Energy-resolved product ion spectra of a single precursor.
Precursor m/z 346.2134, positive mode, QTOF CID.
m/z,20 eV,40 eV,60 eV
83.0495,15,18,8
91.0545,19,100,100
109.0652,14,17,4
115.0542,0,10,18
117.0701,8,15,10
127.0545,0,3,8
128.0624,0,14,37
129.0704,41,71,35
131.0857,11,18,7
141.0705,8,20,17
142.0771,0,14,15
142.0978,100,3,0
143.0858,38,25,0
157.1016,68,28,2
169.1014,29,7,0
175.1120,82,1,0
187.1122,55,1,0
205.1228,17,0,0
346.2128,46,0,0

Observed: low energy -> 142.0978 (C6H12N3O+) base peak; high energy -> 91.0545 (C7H7+) base peak.
What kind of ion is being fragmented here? [M+H]+
Molecular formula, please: C19H27N3O3
SMILES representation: CCCc1nc(CNC(c2ccccc2)C2(CO)CCOCC2)no1
